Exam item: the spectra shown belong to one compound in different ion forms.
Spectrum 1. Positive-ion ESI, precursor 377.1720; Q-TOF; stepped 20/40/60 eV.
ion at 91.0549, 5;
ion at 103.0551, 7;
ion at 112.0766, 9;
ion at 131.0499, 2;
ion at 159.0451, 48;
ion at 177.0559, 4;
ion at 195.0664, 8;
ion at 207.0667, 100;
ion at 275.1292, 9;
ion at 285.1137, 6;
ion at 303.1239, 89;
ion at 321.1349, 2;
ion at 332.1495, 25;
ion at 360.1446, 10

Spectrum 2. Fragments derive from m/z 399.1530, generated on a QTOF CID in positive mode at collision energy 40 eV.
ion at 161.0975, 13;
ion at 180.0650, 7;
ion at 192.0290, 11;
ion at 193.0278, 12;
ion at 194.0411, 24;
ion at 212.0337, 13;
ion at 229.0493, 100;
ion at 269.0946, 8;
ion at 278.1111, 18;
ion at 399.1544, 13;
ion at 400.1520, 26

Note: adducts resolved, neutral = 376.1647 from 377.1720 as [M+H]+, 376.1638 from 399.1530 as [M+Na]+.
- Elemental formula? C19H24N2O6
- Peak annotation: from the [M+H]+ precursor, 360.1446 C19H22NO6+, 332.1495 C18H22NO5+, 303.1239 C17H19O5+, 207.0667 C11H11O4+, 159.0451 C10H7O2+
- Title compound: N-(carbamoylmethyl)-6-(4-hydroxy-6-methoxy-7-methyl-3-oxo-1,3-dihydro-2-benzofuran-5-yl)-4-methylhex-4-enamide
- Give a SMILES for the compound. COc1c(C)c2c(c(O)c1CC=C(C)CCC(=O)NCC(N)=O)C(=O)OC2
